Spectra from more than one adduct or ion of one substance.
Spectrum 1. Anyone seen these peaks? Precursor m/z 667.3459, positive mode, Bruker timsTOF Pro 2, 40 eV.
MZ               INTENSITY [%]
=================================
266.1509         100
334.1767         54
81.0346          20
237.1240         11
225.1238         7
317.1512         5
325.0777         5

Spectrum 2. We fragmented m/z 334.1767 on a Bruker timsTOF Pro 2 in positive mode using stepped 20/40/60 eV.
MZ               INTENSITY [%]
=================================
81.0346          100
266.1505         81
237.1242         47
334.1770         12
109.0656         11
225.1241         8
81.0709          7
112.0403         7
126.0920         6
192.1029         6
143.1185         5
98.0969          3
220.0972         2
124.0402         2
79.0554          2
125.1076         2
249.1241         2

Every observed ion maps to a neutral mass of 333.1693 from 667.3459 as [2M+H]+; 333.1694 from 334.1767 as [M+H]+.
Formula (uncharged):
C17H23N3O4
Can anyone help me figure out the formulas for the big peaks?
from the [2M+H]+ precursor, 334.1767 C17H24N3O4+; 266.1509 C13H20N3O3+; 237.1240 C12H17N2O3+; 225.1238 C11H17N2O3+; 81.0346 C5H5O+
Common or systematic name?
1-{1-[(furan-2-yl)methyl]-5-oxopyrrolidine-3-carbonyl}-6-methylpiperidine-3-carboxamide
Assigned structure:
CC1CCC(C(N)=O)CN1C(=O)C1CC(=O)N(Cc2ccco2)C1
